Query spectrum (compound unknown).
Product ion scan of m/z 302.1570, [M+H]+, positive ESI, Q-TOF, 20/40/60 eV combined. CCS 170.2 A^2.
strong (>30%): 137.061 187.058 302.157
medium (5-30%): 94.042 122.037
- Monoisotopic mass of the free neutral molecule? 301.1489
- Which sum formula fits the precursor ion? C15H22F2NO3+
- Which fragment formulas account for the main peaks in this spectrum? 187.058 C9H9F2O2+
- Peak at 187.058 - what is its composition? C9H9F2O2+
- Which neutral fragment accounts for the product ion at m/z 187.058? C6H13NO
- Give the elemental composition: C15H21F2NO3
- Index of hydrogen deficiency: 5
- Which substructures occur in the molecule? alcohol; methoxy; tertiary amine; benzene ring; piperidine
- Enter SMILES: C(F)(F)Oc1ccc(CN2CCC(CO)CC2)cc1OC
